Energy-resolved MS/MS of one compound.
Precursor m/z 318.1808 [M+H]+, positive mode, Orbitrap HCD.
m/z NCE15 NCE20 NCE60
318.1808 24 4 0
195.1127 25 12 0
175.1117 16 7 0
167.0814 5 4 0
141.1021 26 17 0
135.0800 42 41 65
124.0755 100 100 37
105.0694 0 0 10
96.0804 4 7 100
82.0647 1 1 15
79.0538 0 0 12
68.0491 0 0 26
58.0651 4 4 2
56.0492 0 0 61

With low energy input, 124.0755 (C7H10NO+) is the prominent product ion; with high energy input, 96.0804 (C6H10N+) is.
FORMULA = C17H23N3O3
SMILES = COc1cc(C)cc(CNC(=O)NC2CC(=O)N(C3CC3)C2)c1
